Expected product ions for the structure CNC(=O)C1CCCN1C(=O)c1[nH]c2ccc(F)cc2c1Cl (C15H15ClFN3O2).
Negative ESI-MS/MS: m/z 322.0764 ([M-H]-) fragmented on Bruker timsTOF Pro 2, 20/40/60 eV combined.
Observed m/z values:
strong (>30%): 168.002 [C8H4ClFN-] 322.077 [C15H14ClFN3O2-]
medium (5-30%): 114.056 192.998 [C9H3ClFN2-] 225.024 [C10H7ClFN2O-] 255.059 286.100 [C15H13FN3O2-]
weak (<5%): 166.994 [C8H3ClFN-] 253.042 [C14H6FN2O2-]
